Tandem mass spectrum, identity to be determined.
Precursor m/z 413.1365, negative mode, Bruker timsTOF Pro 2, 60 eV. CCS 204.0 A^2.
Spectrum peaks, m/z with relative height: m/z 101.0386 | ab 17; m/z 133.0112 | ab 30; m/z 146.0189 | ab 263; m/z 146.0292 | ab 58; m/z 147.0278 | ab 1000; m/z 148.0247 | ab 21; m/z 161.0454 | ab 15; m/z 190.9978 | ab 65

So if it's [M-H]-, the molecule itself is 413.1365 + 1.0073 = 414.1438 Da.
Exam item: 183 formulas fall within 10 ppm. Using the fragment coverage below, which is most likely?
C14H19F5N6O3 -0.2 ppm, 100%
C16H25F3N2O5S +0.4 ppm, 100%
C22H26N2O2S2 +0.5 ppm, 100%
C17H29F2O5PS -0.9 ppm, 100%
C14H22N8O5S +0.9 ppm, 100%
Coverage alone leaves C22H26N2O2S2 and C14H19F5N6O3 tied. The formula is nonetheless C22H26N2O2S2 (+0.5 ppm, RDBE 11).
Major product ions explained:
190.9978 C10H7S2-, loss of C12H18N2O2
147.0278 C9H7S-, loss of C13H18N2O2S
146.0189 C9H6S-, loss of C13H19N2O2S
Fragment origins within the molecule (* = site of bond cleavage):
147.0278 *Cc1c(*)sc2ccccc12
146.0189 *Cc1c(*)sc2ccccc12
Record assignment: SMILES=CCN(CCNC(=O)c1sc2ccccc2c1CS(C)=O)c1ccccc1C; formula=C22H26N2O2S2
